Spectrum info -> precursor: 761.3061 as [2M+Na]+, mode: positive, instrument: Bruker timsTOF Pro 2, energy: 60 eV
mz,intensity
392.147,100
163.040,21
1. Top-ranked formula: C21H23NO5
2. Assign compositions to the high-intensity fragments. 392.147 C21H23NNaO5+; 163.040 C9H7O3+
3. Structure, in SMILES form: c1c(C(=O)OCC(=O)N(Cc2ccccc2)C(C)C)ccc2c1OCCO2
